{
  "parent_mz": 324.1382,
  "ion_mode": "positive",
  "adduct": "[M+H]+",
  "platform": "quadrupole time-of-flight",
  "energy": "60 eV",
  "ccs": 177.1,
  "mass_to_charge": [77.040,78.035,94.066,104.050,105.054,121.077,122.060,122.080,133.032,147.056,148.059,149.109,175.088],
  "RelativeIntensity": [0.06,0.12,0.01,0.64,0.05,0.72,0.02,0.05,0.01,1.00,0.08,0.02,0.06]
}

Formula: C15H21N3O3S
Smiles: O=C(Nc1ccc(C2CCC2)cn1)NC1(C)CCS(=O)(=O)C1
